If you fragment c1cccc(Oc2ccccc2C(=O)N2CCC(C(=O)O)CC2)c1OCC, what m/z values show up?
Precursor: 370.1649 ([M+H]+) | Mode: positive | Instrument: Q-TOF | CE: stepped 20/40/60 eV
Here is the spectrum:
++ 5 to 30%: 128.063; 129.070; 157.065 [C11H9O+]; 185.060 [C12H9O2+]; 212.047; 370.166 [C21H24NO5+]. +++ over 30%: 213.055 [C13H9O3+]; 241.087 [C15H13O3+].
CCS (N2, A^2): 187.4
